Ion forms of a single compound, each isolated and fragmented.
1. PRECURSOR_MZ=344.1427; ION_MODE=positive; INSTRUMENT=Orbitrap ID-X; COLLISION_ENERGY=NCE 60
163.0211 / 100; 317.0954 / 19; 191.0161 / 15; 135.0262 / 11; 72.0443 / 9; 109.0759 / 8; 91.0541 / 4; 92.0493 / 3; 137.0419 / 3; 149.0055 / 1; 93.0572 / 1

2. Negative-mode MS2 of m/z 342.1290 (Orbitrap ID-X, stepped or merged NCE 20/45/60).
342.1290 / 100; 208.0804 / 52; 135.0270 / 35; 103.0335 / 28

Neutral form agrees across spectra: 343.1354 from 344.1427 as [M+H]+; 343.1363 from 342.1290 as [M-H]-.
FORMULA	C18H21N3O2S
FRAGMENTS	from the [M-H]- precursor, 208.0804 C11H14NOS-, 135.0270 C8H7S-
NAME	N2,N2-DIMETHYL-N5-[(PYRIDIN-4-YL)METHYL]-4,5,6,7-TETRAHYDRO-1-BENZOTHIOPHENE-2,5-DICARBOXAMIDE
SMILES	c1cc(CNC(=O)C2CCc3sc(C(=O)N(C)C)cc3C2)ccn1
